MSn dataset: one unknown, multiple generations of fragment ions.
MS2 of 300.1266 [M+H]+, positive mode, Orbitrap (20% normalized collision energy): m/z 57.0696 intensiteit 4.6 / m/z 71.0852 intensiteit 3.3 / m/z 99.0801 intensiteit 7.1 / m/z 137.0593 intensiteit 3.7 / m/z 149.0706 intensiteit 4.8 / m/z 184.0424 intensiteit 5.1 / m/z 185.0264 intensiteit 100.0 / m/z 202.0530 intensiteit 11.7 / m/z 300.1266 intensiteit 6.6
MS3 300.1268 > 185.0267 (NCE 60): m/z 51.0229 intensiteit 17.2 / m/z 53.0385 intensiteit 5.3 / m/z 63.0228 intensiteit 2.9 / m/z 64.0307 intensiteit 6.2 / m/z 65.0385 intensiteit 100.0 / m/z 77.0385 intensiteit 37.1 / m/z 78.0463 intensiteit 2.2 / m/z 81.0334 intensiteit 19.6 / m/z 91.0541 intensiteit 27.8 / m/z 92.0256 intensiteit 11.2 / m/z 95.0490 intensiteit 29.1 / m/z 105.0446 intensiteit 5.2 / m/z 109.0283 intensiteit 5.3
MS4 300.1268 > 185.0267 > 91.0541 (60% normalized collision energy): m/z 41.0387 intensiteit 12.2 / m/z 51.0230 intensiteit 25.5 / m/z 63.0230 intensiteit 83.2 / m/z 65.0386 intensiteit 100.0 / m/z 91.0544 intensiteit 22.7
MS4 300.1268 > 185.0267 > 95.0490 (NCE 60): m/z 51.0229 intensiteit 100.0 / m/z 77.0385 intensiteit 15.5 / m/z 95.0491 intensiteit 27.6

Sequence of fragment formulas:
C14H22NO4S+ -(C6H13NO)-> C8H9O3S+ -(CH2O3S)-> C7H7+
C14H22NO4S+ -(C6H13NO)-> C8H9O3S+ -(C2H2O2S)-> C6H7O+
FORMULA: C14H21NO4S
SMILES: CCOc1ccc(S(=O)(=O)NC(=O)CC(C)(C)C)cc1
